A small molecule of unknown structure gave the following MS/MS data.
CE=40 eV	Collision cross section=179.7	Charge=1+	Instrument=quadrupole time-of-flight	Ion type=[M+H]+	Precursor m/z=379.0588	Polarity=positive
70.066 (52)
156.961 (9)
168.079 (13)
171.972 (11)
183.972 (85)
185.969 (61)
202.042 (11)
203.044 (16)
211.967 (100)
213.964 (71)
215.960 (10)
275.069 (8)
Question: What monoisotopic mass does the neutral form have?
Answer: 378.0511
Question: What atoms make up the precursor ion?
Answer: C14H13Cl2N8O+
Question: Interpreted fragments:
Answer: 275.069 C13H12ClN4O+, 70.066 C4H8N+
Question: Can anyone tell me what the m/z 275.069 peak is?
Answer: C13H12ClN4O+
Question: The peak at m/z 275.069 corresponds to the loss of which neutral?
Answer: CHClN4
Question: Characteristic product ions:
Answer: 70.066 = pyrrolinium (proline/pyrrolidine immonium)
Question: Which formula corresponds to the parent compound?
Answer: C14H12Cl2N8O
Question: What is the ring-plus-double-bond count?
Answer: 12
Question: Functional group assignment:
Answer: amide; benzene ring; pyrrolidine; aryl chloride
Question: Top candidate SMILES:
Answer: O=C(c1cnnn1-c1cccc(Cl)c1Cl)N1CCCC1c1nnn[nH]1
